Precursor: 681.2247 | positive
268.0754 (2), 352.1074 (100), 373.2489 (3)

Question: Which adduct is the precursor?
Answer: [2M+Na]+
Question: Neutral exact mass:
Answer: 329.1176
Question: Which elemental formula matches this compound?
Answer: C17H16FN3O3
Question: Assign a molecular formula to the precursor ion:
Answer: C34H32F2N6NaO6+
Question: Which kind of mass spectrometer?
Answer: Bruker timsTOF Pro 2
Question: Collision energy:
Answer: 40 eV
Question: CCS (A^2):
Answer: 263.9
